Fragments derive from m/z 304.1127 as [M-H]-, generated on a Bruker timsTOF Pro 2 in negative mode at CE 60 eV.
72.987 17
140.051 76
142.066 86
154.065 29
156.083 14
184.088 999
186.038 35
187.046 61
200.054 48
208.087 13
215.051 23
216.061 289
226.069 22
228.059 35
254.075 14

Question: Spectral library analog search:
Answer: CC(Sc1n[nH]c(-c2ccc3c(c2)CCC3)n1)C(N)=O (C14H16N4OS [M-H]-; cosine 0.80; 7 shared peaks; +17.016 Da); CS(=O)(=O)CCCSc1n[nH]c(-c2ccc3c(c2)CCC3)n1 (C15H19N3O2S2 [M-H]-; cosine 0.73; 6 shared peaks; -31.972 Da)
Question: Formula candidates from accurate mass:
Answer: C15H19N3O2S (+0.6 ppm), C14H21ClFNO3 (+1.9 ppm), C10H22F3N3S2 (-2.5 ppm); 40 CHNOPSFCl formulas within 10 ppm
Question: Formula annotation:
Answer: C15H19N3O2S
Question: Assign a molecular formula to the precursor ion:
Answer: C15H18N3O2S-
Question: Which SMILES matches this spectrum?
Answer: COCC(O)CSc1n[nH]c(-c2ccc3c(c2)CCC3)n1
